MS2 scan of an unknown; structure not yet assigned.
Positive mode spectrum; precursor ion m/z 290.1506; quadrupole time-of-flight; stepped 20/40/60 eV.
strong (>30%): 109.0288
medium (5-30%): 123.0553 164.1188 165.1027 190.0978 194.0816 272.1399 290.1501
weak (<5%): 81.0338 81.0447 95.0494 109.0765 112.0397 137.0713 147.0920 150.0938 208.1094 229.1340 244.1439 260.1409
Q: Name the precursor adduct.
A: [M+H]+
Q: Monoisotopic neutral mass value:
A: 289.1426
Q: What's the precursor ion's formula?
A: C15H20N3O3+
Q: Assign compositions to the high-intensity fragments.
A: 272.1399 C15H18N3O2+; 194.0816 C10H12NO3+; 165.1027 C9H13N2O+; 164.1188 C9H14N3+; 109.0288 C6H5O2+
Q: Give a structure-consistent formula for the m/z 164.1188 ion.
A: C9H14N3+
Q: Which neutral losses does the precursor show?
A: H2O (water) to 272.1399
Q: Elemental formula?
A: C15H19N3O3
Q: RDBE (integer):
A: 8
Q: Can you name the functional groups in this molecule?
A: amide; furan; pyrazole
Q: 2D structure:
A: CCn1cc(C2OCCC2NC(=O)c2occc2C)cn1
